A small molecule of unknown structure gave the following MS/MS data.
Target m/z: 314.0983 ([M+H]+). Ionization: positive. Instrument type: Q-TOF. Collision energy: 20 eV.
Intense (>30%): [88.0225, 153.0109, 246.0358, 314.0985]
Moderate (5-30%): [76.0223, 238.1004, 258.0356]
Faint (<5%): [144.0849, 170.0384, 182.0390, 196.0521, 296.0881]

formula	C15H20ClNO2S
rdbe	6
smiles	Cc1ccc(C(=O)N2CCS(=O)C(C)(C)CC2)c(Cl)c1
